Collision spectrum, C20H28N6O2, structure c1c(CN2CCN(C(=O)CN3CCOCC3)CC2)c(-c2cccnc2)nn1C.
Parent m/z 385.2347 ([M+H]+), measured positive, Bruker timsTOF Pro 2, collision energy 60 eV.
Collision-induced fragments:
100.076 → 69 C5H10NO+
105.045 → 37 C6H5N2+
131.061 → 100 C8H7N2+
143.061 → 80 C9H7N2+
145.077 → 48 C9H9N2+
155.061 → 24 C10H7N2+
157.064 → 42
172.088 → 94 C10H10N3+
